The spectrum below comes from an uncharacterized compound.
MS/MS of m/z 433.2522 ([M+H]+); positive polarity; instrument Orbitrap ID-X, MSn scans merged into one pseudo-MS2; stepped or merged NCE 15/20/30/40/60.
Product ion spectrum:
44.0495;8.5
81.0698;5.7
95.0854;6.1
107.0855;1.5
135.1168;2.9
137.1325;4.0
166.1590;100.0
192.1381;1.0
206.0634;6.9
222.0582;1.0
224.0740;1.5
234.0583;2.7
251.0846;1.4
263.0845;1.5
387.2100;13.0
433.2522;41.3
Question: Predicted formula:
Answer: C24H36N2O3S
Question: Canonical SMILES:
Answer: CCOC(=O)c1c(NC(=O)CN2CC3(C)CC2CC(C)(C)C3)sc2c1CCC(C)C2
